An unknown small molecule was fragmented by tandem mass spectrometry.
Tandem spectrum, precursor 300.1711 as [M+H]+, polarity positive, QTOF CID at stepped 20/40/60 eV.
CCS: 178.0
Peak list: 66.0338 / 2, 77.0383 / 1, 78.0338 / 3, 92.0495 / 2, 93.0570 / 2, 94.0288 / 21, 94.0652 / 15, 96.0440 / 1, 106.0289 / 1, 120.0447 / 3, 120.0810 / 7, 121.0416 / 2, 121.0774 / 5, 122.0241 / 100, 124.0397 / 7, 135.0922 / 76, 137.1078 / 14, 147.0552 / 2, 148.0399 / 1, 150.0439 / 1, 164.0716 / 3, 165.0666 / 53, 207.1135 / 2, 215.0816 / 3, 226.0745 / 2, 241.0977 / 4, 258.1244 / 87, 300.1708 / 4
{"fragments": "258.1244 C14H16N3O2+, 165.0666 C8H9N2O2+, 137.1078 C8H13N2+, 135.0922 C8H11N2+, 124.0397 C6H6NO2+, 122.0241 C6H4NO2+, 94.0652 C6H8N+, 94.0288 C5H4NO+", "formula": "C17H21N3O2", "groups": "amide, pyridine", "smiles": "CC(C)Oc1ccc(C(=O)N2CCn3cccc3C2C)cn1", "name": "5-{1-methyl-1H,2H,3H,4H-pyrrolo[1,2-a]pyrazine-2-carbonyl}-2-(propan-2-yloxy)pyridine"}
